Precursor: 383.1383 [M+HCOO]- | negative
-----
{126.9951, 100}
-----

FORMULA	C17H23ClN2O3
PRECURSOR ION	C18H24ClN2O5-
FRAGMENTS	126.9951 C6H4ClO-
RDBE	7
SMILES	CC(C)C(=O)N1CCCC1C(=O)NCCOc1ccc(Cl)cc1
INSTRUMENT	Bruker timsTOF Pro 2
COLLISION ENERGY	40 eV
CCS	193.7
